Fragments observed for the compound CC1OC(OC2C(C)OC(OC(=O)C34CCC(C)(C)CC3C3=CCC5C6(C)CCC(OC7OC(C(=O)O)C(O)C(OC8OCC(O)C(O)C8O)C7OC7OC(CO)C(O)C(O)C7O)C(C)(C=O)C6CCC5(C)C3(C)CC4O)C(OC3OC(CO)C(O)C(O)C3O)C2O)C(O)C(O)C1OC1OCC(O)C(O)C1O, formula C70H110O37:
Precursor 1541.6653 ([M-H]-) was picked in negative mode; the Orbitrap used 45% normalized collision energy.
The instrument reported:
mz,Rel. Int.,label
71.0133,78,C3H3O2-
89.0241,68,C3H5O3-
101.0242,64,C4H5O3-
113.0242,100,C5H5O3-
